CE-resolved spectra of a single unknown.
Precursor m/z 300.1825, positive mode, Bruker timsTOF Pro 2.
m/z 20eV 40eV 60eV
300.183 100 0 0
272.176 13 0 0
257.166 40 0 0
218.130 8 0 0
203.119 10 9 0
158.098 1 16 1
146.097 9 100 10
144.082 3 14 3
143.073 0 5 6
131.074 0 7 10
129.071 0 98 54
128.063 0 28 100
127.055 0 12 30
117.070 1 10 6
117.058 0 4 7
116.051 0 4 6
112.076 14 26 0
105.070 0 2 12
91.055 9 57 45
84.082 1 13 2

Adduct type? [M+H]+
What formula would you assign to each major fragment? 112.076 C6H10NO+, 105.070 C8H9+, 91.055 C7H7+, 84.082 C5H10N+
Elemental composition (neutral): C16H21N5O
What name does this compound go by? N-(cyclopropylmethyl)-2-[5-(3-phenylpropyl)-1H-1,2,3,4-tetrazol-1-yl]acetamide
Connectivity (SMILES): c1cccc(CCCc2nnnn2CC(=O)NCC2CC2)c1
